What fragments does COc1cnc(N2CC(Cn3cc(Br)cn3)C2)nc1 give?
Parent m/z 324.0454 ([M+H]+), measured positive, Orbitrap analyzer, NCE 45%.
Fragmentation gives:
- large, >30%: 138.066 [C6H8N3O+]; 178.098 [C9H12N3O+]
- medium, 5-30%: 198.987 [C7H8BrN2+]; 324.046 [C12H15BrN5O+]
- small, <5%: 91.054; 119.060 [C7H7N2+]; 163.074 [C8H9N3O+]
